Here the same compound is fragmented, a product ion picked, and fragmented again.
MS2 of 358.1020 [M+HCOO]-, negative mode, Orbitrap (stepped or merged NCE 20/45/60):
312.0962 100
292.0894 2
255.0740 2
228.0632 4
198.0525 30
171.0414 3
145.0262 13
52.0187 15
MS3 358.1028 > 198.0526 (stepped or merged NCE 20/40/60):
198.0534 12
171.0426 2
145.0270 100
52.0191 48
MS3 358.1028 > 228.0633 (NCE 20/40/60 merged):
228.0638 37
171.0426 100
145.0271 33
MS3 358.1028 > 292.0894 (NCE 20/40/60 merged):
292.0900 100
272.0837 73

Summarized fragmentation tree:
C15H15F3N3O4- -(CH3FO2)-> C14H12F2N3O2-
{"formula": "C14H14F3N3O2", "smiles": "N(Cc1cccc(C(F)(F)F)c1)c1cc(=O)n(C)c(=O)n1C"}
